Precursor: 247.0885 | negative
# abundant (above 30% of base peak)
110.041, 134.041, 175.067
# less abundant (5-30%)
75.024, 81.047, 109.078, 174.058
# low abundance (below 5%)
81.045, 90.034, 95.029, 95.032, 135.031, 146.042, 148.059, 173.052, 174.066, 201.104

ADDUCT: [M-H]-
FORMULA: C13H13FN2O2
FRAGMENTS: 175.067 C10H8FN2-; 95.032 C6H4F-; 95.029 C6H4F-; 81.045 C4H5N2-; 75.024 C6H3-
SMILES: c1cc(F)cc(-n2ncc(C(=O)O)c2CCC)c1
INSTRUMENT: Bruker timsTOF Pro 2
COLLISION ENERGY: 40 eV
CCS: 159.3
